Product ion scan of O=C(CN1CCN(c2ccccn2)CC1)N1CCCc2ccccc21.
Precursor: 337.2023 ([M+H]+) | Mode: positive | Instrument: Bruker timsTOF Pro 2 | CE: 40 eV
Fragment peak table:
peakList = {78.035: 5, 82.066: 8, 95.061: 7, 119.061: 6, 121.077: 100, 133.077: 2, 145.077: 5, 146.097: 5, 147.092: 81, 161.096: 2, 176.119: 30}
Ion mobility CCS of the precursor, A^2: 186.5
